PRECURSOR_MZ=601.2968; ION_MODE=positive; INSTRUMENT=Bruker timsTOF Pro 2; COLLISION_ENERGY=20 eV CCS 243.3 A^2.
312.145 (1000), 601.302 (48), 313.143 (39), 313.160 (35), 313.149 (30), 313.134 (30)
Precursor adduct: [2M+Na]+
Assigned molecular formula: C14H19N5O2
